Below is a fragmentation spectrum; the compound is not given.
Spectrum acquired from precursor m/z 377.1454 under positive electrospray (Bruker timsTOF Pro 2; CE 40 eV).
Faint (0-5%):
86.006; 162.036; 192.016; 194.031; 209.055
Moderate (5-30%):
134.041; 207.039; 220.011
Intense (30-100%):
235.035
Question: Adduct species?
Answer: [M+H]+
Question: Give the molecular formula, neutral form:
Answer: C18H21FN4O2S
Question: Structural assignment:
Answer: CSc1ncc(C(=O)NC2CCN(C(C)=O)CC2)n1-c1ccc(F)cc1
